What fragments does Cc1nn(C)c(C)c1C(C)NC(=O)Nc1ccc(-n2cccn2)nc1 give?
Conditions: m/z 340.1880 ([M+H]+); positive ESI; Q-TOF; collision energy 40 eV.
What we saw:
+++ (over 30%): [137.108 / 161.083 / 187.062]
++ (5 to 30%): [111.092 / 117.058 / 204.088]
+ (up to 5%): [93.045 / 119.025 / 134.072 / 159.055 / 160.052 / 180.113]
Collision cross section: 184.3
